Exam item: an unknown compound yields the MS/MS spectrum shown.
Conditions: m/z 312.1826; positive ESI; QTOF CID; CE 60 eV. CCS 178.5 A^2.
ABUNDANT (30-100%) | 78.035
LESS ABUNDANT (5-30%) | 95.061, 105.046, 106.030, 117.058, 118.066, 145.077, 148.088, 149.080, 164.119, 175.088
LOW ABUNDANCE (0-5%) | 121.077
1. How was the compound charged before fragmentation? [M+H]+
2. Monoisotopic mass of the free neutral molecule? 311.1746
3. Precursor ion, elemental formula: C17H22N5O+
4. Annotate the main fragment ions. 175.088 C10H11N2O+, 164.119 C9H14N3+, 148.088 C8H10N3+, 145.077 C9H9N2+, 106.030 C6H4NO+, 105.046 C6H5N2+, 95.061 C5H7N2+, 78.035 C5H4N+
5. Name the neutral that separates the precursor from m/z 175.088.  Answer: C7H11N3
6. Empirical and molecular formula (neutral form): C17H21N5O
7. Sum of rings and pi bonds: 10
8. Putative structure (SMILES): C1CN(C(=O)c2ccccn2)CCN1c1ccnc(C(C)C)n1
9. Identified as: 2-(propan-2-yl)-4-[4-(pyridine-2-carbonyl)piperazin-1-yl]pyrimidine
